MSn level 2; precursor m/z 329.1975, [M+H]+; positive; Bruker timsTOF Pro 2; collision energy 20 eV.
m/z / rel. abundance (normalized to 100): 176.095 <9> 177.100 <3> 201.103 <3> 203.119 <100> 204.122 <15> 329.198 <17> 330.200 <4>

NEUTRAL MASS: 328.1899
FORMULA: C18H24N4O2
FRAGMENTS: 203.119 C12H15N2O+; 201.103 C12H13N2O+; 176.095 C10H12N2O+
SMILES: CC(=O)N1CCc2cc(NC(C)c3nc(C(C)(C)C)no3)ccc21
